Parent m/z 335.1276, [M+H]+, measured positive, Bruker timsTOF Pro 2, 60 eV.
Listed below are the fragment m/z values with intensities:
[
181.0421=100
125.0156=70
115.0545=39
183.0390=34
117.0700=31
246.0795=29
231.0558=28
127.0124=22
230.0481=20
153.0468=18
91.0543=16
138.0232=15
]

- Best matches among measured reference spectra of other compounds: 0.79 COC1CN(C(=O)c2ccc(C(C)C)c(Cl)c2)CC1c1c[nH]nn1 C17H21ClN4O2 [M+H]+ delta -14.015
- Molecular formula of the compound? C16H19ClN4O2
- Peak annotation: 181.0421 C10H10ClO+, 125.0156 C7H6Cl+, 115.0545 C9H7+
- From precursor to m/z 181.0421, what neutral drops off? C6H10N4O
- Unsaturation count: 9
- Substance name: N-[1-(2-carbamoylethyl)-1H-pyrazol-3-yl]-3-chloro-4-(propan-2-yl)benzamide
- Compound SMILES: CC(C)c1ccc(C(=O)Nc2ccn(CCC(N)=O)n2)cc1Cl
